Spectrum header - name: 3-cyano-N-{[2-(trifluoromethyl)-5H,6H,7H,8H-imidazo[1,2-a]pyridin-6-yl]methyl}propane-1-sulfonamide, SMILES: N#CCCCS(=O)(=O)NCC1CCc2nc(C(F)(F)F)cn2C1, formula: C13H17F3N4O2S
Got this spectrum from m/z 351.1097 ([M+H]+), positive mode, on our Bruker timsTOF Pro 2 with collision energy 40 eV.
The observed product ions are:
{"peaks": {"351.110": 100, "331.105": 79, "150.041": 77, "190.070": 55, "189.064": 52, "220.106": 21, "164.057": 21, "203.080": 21, "183.074": 16, "163.048": 11, "200.100": 10, "219.098": 6}}
Ion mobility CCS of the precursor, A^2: 166.3
